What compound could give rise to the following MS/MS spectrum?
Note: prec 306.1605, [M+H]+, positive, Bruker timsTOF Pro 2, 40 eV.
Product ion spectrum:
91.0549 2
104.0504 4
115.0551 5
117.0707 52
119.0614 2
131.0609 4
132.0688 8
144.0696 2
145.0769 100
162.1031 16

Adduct [M+H]+ -> M = 306.1605 - 1.0073 = 305.1532 Da
How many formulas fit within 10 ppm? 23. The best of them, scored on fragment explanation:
C19H19N3O +1.3 ppm, 100%
C16H20FN3O2 -2.4 ppm, 100%
C7H22F2N7O2P -2.8 ppm, 89%
C12H16FN9 +6.4 ppm, 100%
C16H23N3OS -9.7 ppm, 100%
Fragment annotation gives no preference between C19H19N3O and C12H16FN9; C19H19N3O is the formula (+1.3 ppm, RDBE 12).
Interpreting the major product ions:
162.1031 C9H12N3+, loss of C10H8O
145.0769 C9H9N2+, loss of C10H11NO
132.0688 C8H8N2+, loss of C11H12NO
131.0609 C8H7N2+, loss of C11H13NO
117.0707 C9H9+, loss of C10H11N3O
115.0551 C9H7+, loss of C10H13N3O
104.0504 C7H6N+, loss of C12H14N2O
Each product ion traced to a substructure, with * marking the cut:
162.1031 *NCCc1c[nH]c2ncccc12
145.0769 *CCc1c[nH]c2ncccc12
132.0688 *Cc1c[nH]c2ncccc12
131.0609 *Cc1c[nH]c2ncccc12
Formula C19H19N3O - structure O=C(NCCc1c[nH]c2ncccc12)C1CCc2ccccc21.
